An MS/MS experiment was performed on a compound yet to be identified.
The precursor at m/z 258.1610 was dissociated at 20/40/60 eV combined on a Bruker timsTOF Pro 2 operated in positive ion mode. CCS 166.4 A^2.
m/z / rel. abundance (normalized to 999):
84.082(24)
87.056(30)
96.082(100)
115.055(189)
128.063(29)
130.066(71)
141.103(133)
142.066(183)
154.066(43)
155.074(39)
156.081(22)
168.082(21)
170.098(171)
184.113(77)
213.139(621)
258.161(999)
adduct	[M+H]+
formula	C15H19N3O
smiles	NC(=O)CN1CCC(c2c[nH]c3ccccc23)CC1
name	2-[4-(1H-indol-3-yl)piperidin-1-yl]acetamide
